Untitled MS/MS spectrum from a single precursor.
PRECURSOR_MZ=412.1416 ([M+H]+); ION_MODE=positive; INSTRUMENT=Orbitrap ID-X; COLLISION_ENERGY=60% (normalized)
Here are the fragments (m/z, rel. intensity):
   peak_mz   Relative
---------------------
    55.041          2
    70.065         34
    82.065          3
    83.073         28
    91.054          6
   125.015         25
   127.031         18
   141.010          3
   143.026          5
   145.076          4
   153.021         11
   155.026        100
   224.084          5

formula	C22H22ClN3O3
smiles	C1CCC(c2nc(-c3cccc(C)c3)no2)N1C(=O)COc1ccc(Cl)cc1C
name	2-(4-CHLORO-2-METHYLPHENOXY)-1-{2-[3-(3-METHYLPHENYL)-1,2,4-OXADIAZOL-5-YL]PYRROLIDIN-1-YL}ETHAN-1-ONE
